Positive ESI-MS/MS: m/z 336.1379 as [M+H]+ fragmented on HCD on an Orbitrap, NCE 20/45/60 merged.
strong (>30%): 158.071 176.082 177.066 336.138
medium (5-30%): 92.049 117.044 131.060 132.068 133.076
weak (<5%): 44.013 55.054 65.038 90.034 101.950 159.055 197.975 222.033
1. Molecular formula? C16H21N3O3S
2. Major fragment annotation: 176.082 C9H10N3O+, 158.071 C9H8N3+, 133.076 C8H9N2+
3. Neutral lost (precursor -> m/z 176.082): C7H12O2S
4. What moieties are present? amide, sulfonamide, benzene ring, imidazole
5. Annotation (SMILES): Cn1cnc2cc(C(=O)NS(=O)(=O)CC3CCCCC3)ccc21
